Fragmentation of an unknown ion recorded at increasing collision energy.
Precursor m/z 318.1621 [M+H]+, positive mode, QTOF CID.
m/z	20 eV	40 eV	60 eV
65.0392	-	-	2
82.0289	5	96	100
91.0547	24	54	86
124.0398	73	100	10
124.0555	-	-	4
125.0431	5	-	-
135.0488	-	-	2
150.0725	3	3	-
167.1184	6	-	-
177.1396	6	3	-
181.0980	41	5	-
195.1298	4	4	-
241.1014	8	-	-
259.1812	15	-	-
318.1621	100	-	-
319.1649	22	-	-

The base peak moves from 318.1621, C17H21FN3O2+, at the lowest energy to 82.0289, C4H4NO+, at the highest.
Question: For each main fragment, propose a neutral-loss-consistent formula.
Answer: 181.0980 C9H13N2O2+; 124.0398 C6H6NO2+; 82.0289 C4H4NO+
Question: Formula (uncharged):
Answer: C17H20FN3O2
Question: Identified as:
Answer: 1-(3,5-dimethyl-1,2-oxazole-4-carbonyl)-4-(4-fluorophenyl)-1,4-diazepane
Question: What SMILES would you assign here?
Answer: Cc1noc(C)c1C(=O)N1CCCN(c2ccc(F)cc2)CC1
